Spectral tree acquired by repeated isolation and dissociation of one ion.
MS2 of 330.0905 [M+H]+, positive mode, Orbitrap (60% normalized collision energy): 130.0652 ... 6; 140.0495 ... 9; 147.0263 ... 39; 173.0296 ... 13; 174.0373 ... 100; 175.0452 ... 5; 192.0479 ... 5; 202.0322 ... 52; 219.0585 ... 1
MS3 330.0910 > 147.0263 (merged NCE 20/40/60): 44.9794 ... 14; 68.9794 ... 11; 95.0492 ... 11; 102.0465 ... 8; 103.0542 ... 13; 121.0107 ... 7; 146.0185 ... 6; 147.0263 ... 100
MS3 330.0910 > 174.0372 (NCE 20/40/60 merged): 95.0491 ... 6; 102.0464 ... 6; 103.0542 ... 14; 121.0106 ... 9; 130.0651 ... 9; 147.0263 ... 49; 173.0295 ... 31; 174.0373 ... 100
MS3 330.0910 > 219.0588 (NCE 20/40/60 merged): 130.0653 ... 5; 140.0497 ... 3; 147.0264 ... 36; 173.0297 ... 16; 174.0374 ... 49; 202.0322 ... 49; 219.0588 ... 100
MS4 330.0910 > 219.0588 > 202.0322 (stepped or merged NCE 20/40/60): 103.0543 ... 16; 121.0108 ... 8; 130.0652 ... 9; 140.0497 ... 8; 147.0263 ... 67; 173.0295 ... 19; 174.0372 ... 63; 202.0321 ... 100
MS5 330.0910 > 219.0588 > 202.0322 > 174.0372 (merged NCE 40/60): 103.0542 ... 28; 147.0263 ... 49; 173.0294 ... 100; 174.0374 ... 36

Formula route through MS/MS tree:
C16H16N3O3S+ -(C6H8N2O3)-> C10H8NS+
C16H16N3O3S+ -(C5H5NO2)-> C11H11N2OS+ -(H3N)-> C11H8NOS+ -(CO)-> C10H8NS+
formula	C16H15N3O3S
smiles	Cc1nc(-c2cccs2)ccc1C(=O)NC1CCC(=O)NC1=O
